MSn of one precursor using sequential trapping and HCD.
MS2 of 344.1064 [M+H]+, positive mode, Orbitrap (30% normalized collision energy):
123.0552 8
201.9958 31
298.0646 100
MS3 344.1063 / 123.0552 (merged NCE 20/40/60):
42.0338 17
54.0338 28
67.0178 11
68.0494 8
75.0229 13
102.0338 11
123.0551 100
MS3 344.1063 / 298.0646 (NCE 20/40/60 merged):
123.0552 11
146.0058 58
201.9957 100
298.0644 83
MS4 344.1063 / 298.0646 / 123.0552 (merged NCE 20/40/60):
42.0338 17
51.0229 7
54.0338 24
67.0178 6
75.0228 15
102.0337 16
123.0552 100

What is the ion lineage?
C17H18N3O3S+, minus C11H11NO2S gives C6H7N2O+
C17H18N3O3S+, minus C2H6O gives C15H12N3O2S+, minus C9H5NOS gives C6H7N2O+
{"formula": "C17H17N3O3S", "smiles": "CCOC(=O)c1c(NC(=O)c2c(C)cnn2C)sc2ccccc12"}
